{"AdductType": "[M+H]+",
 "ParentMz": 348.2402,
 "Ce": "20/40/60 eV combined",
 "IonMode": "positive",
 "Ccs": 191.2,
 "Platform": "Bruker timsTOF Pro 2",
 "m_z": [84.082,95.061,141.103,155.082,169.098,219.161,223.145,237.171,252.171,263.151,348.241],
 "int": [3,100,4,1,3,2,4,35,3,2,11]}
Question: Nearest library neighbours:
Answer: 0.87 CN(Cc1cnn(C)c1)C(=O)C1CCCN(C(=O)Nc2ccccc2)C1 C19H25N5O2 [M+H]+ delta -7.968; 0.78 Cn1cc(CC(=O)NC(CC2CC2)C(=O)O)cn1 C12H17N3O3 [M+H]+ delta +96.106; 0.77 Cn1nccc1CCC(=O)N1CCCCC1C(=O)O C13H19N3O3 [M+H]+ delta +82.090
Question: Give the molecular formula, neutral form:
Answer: C18H29N5O2
Question: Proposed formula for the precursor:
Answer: C18H30N5O2+
Question: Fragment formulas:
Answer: 252.171 C13H22N3O2+, 237.171 C12H21N4O+, 223.145 C12H19N2O2+, 141.103 C7H13N2O+, 95.061 C5H7N2+
Question: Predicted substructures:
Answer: amide; urea; piperidine; pyrazole
Question: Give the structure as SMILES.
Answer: CN(Cc1cnn(C)c1)C(=O)C1CCCN(C(=O)NC2CCCC2)C1
